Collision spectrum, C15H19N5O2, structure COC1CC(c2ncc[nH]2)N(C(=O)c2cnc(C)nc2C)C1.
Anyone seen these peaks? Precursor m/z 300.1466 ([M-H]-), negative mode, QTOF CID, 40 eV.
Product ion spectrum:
STRONG: [105.0463 [C6H5N2-], 107.0621 [C6H7N2-], 160.0520 [C8H6N3O-]]
MEDIUM: [117.0461 [C7H5N2-], 132.0563 [C7H6N3-]]
WEAK: [133.0406 [C7H5N2O-], 150.0668 [C7H8N3O-], 174.0679 [C9H8N3O-]]
Collision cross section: 169.8
